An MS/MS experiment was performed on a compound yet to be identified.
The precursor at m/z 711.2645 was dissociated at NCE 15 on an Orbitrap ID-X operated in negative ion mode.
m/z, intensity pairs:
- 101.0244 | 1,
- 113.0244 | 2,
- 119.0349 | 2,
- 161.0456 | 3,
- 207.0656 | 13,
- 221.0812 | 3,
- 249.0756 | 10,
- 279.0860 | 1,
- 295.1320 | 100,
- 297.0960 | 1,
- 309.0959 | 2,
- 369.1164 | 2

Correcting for [M+HCOO]-, the parent compound comes out at 711.2645 - 44.9982 = 666.2663 Da.
Mass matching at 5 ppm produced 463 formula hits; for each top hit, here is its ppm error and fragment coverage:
C33H34N10O6 0.0 ppm, 100%
C31H42F4O11 0.0 ppm, 100%
C37H43FO8S 0.0 ppm, 100%
C30H51O10PS2 +0.3 ppm, 100%
C36H42O12 -2.0 ppm, 100%
Coverage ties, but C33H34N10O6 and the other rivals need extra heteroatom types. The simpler C36H42O12 is right (-2.0 ppm; RDBE 16).
How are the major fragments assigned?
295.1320 C19H19O3-, loss of C18H24O11
249.0756 C13H13O5-, loss of C24H30O9
221.0812 C12H13O4-, loss of C25H30O10
207.0656 C11H11O4-, loss of C26H32O10
Taken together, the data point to COc1ccc(C=CC(=O)OCC2OC(OC(CCc3ccc(O)cc3)CC(=O)CCc3ccc(O)cc3)C(O)C(O)C2O)cc1OC (C36H42O12).
Which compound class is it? Linear diarylheptanoids
